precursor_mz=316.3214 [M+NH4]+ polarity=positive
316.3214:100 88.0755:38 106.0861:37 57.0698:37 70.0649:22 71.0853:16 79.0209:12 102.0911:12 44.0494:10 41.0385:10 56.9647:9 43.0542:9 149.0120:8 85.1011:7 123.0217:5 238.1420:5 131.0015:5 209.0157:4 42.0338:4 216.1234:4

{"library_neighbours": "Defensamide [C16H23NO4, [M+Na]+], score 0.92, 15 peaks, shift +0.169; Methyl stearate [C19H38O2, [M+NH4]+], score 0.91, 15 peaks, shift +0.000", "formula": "C19H38O2", "fragments": "85.1011 C6H13+, 71.0853 C5H11+, 57.0698 C4H9+, 43.0542 C3H7+, 41.0385 C3H5+", "diagnostic_ions": "57.0698 = butyl cation", "class": "Fatty acids and conjugates", "groups": "carboxylic acid; long alkyl chain", "smiles": "CCCCCCCCCCCCCCCCCCC(=O)O", "name": "Nonadecanoic acid", "reported_from": "Allium sativum, Allium cepa", "instrument": "Orbitrap ID-X", "collision_energy": "stepped or merged NCE 20/45/60"}
